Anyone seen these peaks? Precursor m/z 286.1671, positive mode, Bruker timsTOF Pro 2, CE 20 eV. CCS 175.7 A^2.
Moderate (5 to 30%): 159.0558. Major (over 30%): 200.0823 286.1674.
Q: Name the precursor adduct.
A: [M+H]+
Q: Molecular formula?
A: C15H19N5O
Q: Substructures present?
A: amide; primary amine; benzene ring; pyrrolidine
Q: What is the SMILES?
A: Cc1nc(C)n(-c2ccc(C(=O)N3CCC(N)C3)cc2)n1
Q: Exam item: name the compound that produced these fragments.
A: (3R)-1-[4-(3,5-dimethyl-1H-1,2,4-triazol-1-yl)benzoyl]pyrrolidin-3-amine
